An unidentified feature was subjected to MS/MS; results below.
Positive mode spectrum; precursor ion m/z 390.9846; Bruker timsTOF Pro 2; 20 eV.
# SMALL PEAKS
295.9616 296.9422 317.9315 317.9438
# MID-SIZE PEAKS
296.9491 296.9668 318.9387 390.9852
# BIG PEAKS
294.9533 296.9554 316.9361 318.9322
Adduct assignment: [M+Na]+. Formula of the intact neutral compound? C13H13BrN4O2S. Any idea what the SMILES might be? CNC(=O)NC(=O)CSc1nccn1-c1ccc(Br)cc1. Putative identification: 1-(2-{[1-(4-bromophenyl)-1H-imidazol-2-yl]sulfanyl}acetyl)-3-methylurea.
